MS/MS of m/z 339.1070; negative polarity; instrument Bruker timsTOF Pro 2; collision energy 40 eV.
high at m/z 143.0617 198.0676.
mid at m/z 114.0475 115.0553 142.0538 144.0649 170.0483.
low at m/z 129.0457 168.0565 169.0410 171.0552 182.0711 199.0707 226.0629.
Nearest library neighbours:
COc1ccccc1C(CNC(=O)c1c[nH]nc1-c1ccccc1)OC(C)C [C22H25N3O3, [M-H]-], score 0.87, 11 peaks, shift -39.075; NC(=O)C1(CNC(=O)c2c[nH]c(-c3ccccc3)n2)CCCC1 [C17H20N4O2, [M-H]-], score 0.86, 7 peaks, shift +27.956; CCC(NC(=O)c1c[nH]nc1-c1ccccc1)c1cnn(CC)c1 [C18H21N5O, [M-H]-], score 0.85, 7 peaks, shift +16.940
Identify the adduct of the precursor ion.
[M-H]-
What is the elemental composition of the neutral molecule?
C15H15F3N4O2
Precursor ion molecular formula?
C15H14F3N4O2-
Fragment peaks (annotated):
198.0676 C11H8N3O-; 170.0483 C10H6N2O-; 168.0565 C10H6N3-; 143.0617 C9H7N2-; 142.0538 C9H6N2-
Substructures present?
amide; benzene ring; pyrazole; trifluoromethyl
Identify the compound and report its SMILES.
CN(CC(F)(F)F)C(=O)CNC(=O)c1c[nH]nc1-c1ccccc1
